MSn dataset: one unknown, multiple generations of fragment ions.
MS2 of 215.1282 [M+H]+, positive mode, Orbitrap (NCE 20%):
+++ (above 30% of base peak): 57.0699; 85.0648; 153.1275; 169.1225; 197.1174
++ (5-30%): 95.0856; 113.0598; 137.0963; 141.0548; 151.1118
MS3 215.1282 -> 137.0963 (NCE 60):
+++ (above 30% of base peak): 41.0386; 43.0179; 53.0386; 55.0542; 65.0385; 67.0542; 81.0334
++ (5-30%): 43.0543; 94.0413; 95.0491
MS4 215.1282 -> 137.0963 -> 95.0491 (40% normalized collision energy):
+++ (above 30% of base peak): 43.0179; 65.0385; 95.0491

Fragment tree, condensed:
C11H19O4+ -(C2H6O3)-> C9H13O+ -(C3H6)-> C6H7O+
Formula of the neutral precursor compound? C11H18O4. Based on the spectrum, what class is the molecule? Pyrans / Pyranones and derivatives. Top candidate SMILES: CCCCC(O)C1CC(OC)=CC(=O)O1. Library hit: Pestalotin.
